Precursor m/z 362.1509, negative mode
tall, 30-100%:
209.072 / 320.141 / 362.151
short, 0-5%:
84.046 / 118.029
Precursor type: [M-H]-
Suggest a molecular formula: C21H21N3O3
Q: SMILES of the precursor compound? CC(=O)N1CCCC(C(=O)Nc2ccc(-c3nc4ccccc4o3)cc2)C1
Instrument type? Bruker timsTOF Pro 2
Collision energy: 20/40/60 eV combined
CCS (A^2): 198.1
